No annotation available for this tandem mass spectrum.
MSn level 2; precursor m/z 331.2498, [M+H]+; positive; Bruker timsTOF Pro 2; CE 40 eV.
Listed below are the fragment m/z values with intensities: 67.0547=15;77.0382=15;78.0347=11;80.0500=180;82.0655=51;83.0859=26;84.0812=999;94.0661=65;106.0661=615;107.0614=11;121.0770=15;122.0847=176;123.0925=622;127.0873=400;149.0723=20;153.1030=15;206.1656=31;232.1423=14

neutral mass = 330.2420
precursor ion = C19H31N4O+
fragments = 123.0925 C7H11N2+; 106.0661 C7H8N+; 84.0812 C5H10N+
diagnostic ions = 84.0812 = tetrahydropyridinium (piperidine type)
formula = C19H30N4O
rdbe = 7
groups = secondary amine, urea, pyridine, piperidine
smiles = CC(NC1CCN(C(=O)NC2CCCCC2)CC1)c1ccncc1
